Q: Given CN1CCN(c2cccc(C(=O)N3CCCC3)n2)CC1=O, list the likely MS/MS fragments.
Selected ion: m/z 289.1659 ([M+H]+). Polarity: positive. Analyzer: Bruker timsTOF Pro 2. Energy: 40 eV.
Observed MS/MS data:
# Dominant (over 30%)
162.103
# Intermediate (5 to 30%)
160.088, 218.130
# Minor (up to 5%)
119.061, 146.072, 190.098, 204.114
Collision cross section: 170.3
